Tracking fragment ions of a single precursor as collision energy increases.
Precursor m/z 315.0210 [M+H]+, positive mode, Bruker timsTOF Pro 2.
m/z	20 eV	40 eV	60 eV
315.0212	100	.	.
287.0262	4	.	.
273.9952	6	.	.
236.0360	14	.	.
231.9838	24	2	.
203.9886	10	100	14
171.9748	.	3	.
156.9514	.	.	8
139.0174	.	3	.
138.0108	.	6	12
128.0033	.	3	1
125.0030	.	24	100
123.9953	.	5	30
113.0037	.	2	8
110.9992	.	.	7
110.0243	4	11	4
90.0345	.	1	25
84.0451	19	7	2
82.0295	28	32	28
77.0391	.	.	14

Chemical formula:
C12H11ClN2O4S
Top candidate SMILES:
Cc1cc(C(=O)Nc2ccc(Cl)c(S(C)(=O)=O)c2)on1
